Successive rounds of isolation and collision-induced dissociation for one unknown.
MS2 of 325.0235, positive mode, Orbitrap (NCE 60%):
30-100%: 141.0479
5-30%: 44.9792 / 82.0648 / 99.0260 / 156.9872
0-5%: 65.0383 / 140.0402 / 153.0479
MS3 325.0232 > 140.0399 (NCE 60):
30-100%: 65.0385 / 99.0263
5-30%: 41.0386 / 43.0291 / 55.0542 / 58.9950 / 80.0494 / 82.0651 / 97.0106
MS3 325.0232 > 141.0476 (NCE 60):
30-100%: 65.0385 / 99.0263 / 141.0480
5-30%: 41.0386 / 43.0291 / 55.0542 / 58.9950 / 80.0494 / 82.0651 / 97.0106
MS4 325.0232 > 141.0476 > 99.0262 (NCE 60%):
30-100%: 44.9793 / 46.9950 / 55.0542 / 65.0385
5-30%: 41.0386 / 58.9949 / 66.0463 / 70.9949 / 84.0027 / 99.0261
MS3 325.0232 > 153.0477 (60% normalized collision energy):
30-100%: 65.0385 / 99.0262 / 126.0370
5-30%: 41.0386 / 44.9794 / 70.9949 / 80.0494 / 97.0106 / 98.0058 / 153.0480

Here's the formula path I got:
C14H14ClN2OS2+ -(C8H6ClOS)-> C6H8N2S+
C14H14ClN2OS2+ -(C8H5ClOS)-> C6H9N2S+ -(CH2N2)-> C5H7S+
C14H14ClN2OS2+ -(C7H5ClOS)-> C7H9N2S+
adduct	[M+H]+
formula	C14H13ClN2OS2
smiles	O=C(CSc1ccc(Cl)cc1)Nc1nc2c(s1)CCC2
